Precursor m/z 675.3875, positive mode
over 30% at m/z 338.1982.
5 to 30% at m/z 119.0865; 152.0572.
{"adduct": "[2M+H]+", "formula": "C19H23N5O", "fragments": "338.1982 C19H24N5O+; 152.0572 C5H6N5O+; 119.0865 C9H11+", "rdbe": "11", "smiles": "Cc1ccc(C2(CNc3nc4[nH]ncc4c(=O)[nH]3)CCCC2)c(C)c1", "instrument": "Bruker timsTOF Pro 2", "collision_energy": "20/40/60 eV combined", "ccs": "260.0"}
